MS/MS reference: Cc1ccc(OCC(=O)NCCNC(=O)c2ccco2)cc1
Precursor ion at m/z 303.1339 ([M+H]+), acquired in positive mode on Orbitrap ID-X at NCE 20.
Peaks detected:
m/e, Relative
95.013, 0.024
99.055, 0.035
121.065, 0.060
127.050, 0.044
137.071, 0.205
138.055, 1.000
167.081, 0.161
177.066, 0.055
191.118, 0.237
192.102, 0.572
208.087, 0.048
285.124, 0.370
303.134, 0.275
